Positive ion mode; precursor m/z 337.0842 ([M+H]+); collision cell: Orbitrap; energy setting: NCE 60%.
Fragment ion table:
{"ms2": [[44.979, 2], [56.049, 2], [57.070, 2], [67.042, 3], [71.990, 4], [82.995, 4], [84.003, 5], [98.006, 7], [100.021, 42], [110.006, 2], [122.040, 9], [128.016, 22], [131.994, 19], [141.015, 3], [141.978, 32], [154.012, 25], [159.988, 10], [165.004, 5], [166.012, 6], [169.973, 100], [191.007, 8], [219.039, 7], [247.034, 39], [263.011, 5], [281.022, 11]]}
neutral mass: 336.0766
fragments: 281.022 C12H10FN2OS2+; 247.034 C12H8FN2OS+; 169.973 C6H4NOS2+
formula: C16H17FN2OS2
rdbe: 9
groups: thioether; benzene ring; pyrimidine; aryl fluoride
smiles: CCC(C)Sc1nc2c(c(=O)n1-c1ccc(F)cc1)SCC2
